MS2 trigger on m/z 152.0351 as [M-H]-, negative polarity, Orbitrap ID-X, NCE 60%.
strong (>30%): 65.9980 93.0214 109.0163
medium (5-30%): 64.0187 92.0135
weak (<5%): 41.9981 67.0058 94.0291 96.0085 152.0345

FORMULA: C7H7NO3
GROUPS: ester; phenol; methoxy; pyridine
SMILES: COC(=O)c1ccc(O)cn1
